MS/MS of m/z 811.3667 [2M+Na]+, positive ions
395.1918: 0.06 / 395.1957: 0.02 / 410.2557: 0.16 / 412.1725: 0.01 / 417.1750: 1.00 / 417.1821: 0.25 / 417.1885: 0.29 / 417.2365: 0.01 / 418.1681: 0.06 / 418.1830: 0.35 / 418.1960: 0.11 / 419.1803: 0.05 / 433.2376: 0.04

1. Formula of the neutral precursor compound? C23H26N2O4
2. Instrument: Bruker timsTOF Pro 2
3. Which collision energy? 20 eV
4. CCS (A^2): 280.1
